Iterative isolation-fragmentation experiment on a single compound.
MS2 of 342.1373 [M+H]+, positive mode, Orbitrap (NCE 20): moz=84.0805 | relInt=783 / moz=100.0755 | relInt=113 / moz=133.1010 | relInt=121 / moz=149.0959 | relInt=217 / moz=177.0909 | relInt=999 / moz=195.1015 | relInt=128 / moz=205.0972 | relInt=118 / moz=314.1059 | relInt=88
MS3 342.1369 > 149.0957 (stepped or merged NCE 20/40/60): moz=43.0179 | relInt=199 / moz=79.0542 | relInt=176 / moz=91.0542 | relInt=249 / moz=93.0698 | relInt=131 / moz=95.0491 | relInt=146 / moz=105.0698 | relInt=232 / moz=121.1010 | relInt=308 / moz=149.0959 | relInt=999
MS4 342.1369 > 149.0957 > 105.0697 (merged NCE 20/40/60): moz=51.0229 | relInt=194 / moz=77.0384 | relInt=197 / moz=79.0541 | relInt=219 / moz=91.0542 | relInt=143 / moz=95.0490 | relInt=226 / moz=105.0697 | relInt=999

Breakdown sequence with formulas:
C16H24NO5S+ -(C6H11NO4S)-> C10H13O+ -(C2H4O)-> C8H9+
{"formula": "C16H23NO5S", "smiles": "Cc1cc(C)c(S(=O)(=O)N(C)C2CCOC2)c(C)c1CC(=O)O"}
